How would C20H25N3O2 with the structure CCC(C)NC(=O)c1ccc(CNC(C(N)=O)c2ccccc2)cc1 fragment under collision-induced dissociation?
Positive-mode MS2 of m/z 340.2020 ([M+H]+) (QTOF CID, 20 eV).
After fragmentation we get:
```
91.0545 5
105.0701 3
106.0655 5
134.0602 14
162.1281 3
190.1233 100
207.1497 2
239.1189 3
267.1128 2
295.1811 81
323.1755 3
340.2021 35
```
CCS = 194.8
